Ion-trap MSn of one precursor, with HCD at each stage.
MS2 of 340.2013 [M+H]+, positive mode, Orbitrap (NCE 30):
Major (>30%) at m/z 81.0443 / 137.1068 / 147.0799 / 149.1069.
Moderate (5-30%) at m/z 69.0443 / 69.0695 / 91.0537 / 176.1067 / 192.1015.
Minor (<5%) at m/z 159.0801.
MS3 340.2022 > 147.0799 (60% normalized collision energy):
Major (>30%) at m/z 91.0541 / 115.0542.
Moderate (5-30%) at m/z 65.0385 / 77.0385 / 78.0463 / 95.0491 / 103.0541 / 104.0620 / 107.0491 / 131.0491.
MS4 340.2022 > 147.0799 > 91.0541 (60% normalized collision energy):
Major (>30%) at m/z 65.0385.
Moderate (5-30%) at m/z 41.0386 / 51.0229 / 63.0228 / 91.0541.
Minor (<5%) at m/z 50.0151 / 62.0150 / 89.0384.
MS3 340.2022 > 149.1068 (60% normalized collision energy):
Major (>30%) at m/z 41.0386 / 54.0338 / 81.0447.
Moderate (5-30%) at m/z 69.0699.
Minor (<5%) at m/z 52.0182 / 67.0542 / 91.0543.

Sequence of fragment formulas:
C20H26N3O2+ -(C10H15N3O)-> C10H11O+ -(C3H4O)-> C7H7+
C20H26N3O2+ -(C11H13NO2)-> C9H13N2+
Question: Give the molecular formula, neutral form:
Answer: C20H25N3O2
Question: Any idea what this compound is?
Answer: N-{[1-(cyclobutylmethyl)-1H-pyrazol-4-yl]methyl}-7-methoxy-2,3-dihydro-1H-indene-1-carboxamide
Question: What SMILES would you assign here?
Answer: C(NC(=O)C1CCc2cccc(OC)c21)c1cnn(CC2CCC2)c1
